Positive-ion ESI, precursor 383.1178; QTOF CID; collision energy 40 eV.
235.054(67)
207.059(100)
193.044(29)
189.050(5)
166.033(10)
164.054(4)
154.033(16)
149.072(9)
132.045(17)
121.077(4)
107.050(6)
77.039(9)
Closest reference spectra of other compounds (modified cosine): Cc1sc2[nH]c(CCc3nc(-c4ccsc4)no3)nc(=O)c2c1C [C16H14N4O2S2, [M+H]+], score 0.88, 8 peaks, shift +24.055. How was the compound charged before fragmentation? [M+H]+. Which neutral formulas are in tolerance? C19H15F5N2O (+0.2 ppm), C14H21F3N4OS2 (-1.0 ppm), C19H18N4O3S (+1.5 ppm), C10H18F4N4O7 (-1.7 ppm), C19H23FO3S2 (+8.5 ppm); 152 CHNOPSFCl formulas within 10 ppm. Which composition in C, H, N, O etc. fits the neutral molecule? C19H18N4O3S. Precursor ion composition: C19H19N4O3S+. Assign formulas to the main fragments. 207.059 C10H11N2OS+; 193.044 C9H9N2OS+; 149.072 C8H9N2O+; 107.050 C7H7O+; 77.039 C6H5+. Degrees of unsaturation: 13. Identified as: 5,6-dimethyl-2-{2-[3-(phenoxymethyl)-1,2,4-oxadiazol-5-yl]ethyl}-1H,4H-thieno[2,3-d]pyrimidin-4-one. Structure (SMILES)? Cc1sc2[nH]c(CCc3nc(COc4ccccc4)no3)nc(=O)c2c1C.
